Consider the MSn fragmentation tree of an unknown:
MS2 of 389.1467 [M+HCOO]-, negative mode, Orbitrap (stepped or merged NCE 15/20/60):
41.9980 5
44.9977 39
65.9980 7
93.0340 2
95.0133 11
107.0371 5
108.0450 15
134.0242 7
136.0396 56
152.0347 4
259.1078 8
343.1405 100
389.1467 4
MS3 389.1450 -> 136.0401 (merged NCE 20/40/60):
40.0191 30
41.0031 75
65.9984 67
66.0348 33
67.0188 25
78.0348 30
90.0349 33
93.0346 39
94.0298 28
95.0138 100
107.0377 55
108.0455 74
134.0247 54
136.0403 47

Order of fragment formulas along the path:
C18H21N4O6- -(C11H15N3O4)-> C7H6NO2-
1. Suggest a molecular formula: C17H20N4O4
2. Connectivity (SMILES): Cc1noc(C2(NC(=O)Nc3ccc4c(c3)OCO4)CCCCC2)n1
